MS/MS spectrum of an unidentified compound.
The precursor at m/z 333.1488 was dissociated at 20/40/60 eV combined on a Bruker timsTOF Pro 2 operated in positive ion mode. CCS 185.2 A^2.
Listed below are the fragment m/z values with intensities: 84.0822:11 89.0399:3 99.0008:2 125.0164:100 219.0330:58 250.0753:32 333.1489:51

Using [M+H]+, the arithmetic 333.1488 - 1.0073 gives 332.1415 Da for M.
Accurate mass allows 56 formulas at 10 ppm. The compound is C17H21ClN4O (+3.4 ppm, 9 rings plus double bonds).
Explaining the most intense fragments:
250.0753 C12H13ClN3O+, loss of C5H9N
219.0330 C11H8ClN2O+, loss of C6H14N2
125.0164 C7H6Cl+, loss of C10H16N4O; chlorobenzyl
89.0399 C7H5+, loss of C10H17ClN4O
84.0822 C5H10N+, loss of C12H12ClN3O; tetrahydropyridinium (piperidine type)
Annotated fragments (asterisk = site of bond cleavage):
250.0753 *N(C)C(=O)c1cnn(Cc2ccccc2Cl)c1
219.0330 *C(=O)c1cnn(Cc2ccccc2Cl)c1
125.0164 *Cc1ccccc1Cl
89.0399 *Cc1ccccc1*
Annotation: CN(C(=O)c1cnn(Cc2ccccc2Cl)c1)C1CCNCC1, C17H21ClN4O
